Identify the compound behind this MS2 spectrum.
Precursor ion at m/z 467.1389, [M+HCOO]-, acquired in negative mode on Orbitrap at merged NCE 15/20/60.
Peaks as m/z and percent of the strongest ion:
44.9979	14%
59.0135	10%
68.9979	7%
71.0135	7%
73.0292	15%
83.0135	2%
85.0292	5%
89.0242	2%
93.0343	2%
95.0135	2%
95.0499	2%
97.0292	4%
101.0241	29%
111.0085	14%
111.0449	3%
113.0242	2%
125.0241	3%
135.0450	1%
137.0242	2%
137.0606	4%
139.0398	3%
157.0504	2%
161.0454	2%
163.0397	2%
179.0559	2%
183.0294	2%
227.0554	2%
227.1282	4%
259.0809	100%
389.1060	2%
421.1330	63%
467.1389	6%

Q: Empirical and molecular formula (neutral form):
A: C17H26O12
Q: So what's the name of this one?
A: Lamalbid
Q: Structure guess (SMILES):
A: COC(=O)C1=COC(OC2OC(CO)C(O)C(O)C2O)C2C1C(O)C(O)C2(C)O
Q: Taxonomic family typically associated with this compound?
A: Lamiaceae
